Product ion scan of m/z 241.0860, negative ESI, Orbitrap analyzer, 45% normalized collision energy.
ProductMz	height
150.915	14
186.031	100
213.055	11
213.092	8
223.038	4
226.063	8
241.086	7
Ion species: [M-H]-. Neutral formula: C15H14O3. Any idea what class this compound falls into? Naphthalenes / Naphthoquinones. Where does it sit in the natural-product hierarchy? Polyketides; Naphthalenes. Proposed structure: CC(C)=CCC1=C(O)c2ccccc2C(=O)C1=O. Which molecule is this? lapachol.
